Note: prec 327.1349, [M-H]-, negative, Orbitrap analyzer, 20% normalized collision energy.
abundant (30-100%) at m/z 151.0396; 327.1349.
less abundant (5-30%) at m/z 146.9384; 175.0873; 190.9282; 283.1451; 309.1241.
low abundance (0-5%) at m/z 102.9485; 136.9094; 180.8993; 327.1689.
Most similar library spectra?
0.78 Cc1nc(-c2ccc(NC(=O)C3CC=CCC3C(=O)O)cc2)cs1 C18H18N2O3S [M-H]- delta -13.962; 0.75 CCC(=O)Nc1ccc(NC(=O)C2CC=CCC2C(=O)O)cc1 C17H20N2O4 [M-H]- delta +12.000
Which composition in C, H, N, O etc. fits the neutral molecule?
C18H20N2O4
Which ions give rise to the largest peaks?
309.1241 C18H17N2O3-, 283.1451 C17H19N2O2-, 175.0873 C10H11N2O-, 151.0396 C8H7O3-
Resolved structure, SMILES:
O=C(O)C1CC=CCC1C(=O)Nc1ccc(N2CCCC2=O)cc1
